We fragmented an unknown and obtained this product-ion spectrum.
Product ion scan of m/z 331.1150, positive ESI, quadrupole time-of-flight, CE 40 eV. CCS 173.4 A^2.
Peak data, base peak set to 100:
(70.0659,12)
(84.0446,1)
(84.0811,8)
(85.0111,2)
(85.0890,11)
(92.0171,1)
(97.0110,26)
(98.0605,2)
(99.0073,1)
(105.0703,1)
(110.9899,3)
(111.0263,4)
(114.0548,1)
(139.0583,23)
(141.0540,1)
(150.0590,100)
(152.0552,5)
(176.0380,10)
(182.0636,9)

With [M+H]+ as the ion type, we get M = 331.1150 - 1.0073 = 330.1077.
70 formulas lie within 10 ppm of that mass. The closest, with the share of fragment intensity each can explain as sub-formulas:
C12H16F2N6OS +0.9 ppm, 100%
C14H22N2O3S2 +1.6 ppm, 100%
C9H17F3N6O2S -2.6 ppm, 100%
C10H18F3N4O3P +2.6 ppm, 100%
C10H21F2N4O2PS -4.1 ppm, 100%
Result: C14H22N2O3S2 (+1.6 ppm, RDBE 5). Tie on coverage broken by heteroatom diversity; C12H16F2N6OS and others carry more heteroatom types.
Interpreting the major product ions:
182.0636 C9H12NOS+, loss of C5H11NO2S
176.0380 C6H10NO3S+, loss of C8H13NS
150.0590 C5H12NO2S+, loss of C9H11NOS
139.0583 C8H11S+, loss of C6H12N2O3S
111.0263 C6H7S+, loss of C8H16N2O3S
85.0890 C5H11N+, loss of C9H12NO3S2
84.0811 C5H10N+, loss of C9H13NO3S2
70.0659 C4H8N+, loss of C10H15NO3S2
Verdict: C(NC(=O)N1CCS(=O)(=O)C(C)C1)C(C)(C)c1cccs1 (formula C14H22N2O3S2).
